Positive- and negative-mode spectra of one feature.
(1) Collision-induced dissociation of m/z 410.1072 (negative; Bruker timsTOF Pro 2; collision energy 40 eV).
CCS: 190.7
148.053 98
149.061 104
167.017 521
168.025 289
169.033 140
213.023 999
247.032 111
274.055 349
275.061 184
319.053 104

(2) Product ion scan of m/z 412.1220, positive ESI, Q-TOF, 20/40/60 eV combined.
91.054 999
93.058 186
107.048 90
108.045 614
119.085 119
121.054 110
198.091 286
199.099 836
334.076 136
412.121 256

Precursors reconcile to 411.1145 from 410.1072 as [M-H]-, 411.1147 from 412.1220 as [M+H]+.
FORMULA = C22H21NO5S
FRAGMENTS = from the [M+H]+ precursor, 198.091 C13H12NO+; 108.045 C6H6NO+; 107.048 C7H7O+; 93.058 C6H7N+; 91.054 C7H7+
SMILES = O=C(O)CCc1ccc(S(=O)(=O)Nc2ccc(OCc3ccccc3)cc2)cc1
